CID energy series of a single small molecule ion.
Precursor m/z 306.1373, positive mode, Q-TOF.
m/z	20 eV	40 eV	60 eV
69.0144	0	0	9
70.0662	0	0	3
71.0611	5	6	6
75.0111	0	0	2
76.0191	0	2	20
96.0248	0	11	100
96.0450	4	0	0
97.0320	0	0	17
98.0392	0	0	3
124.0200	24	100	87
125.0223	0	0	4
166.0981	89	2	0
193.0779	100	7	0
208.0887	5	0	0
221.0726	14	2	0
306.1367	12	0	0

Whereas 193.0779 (C10H10FN2O+) is the most intense fragment under gentle conditions, 96.0248 (C5H3FN+) prevails under harsh ones.
adduct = [M+H]+
fragments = 193.0779 C10H10FN2O+, 124.0200 C6H3FNO+, 96.0248 C5H3FN+
formula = C14H16FN5O2
smiles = CN(C)c1noc(C2CCCN2C(=O)c2ccncc2F)n1
